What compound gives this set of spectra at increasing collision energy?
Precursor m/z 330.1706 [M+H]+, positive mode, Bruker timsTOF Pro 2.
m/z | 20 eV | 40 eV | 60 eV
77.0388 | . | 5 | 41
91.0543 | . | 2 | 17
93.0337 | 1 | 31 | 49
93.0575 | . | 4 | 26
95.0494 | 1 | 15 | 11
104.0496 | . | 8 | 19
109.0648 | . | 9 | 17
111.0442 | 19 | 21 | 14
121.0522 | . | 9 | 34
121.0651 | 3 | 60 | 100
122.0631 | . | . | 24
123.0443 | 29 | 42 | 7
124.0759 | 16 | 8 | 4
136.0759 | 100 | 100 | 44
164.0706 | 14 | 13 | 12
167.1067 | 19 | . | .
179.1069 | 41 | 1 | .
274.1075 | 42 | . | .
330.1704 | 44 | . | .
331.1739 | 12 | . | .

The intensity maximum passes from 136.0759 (C8H10NO+) at low energy to 121.0651 (C8H9O+) at high energy.
Formula: C19H23NO4
Smiles: COc1ccc(NC(=O)COc2cccc(OCC(C)C)c2)cc1
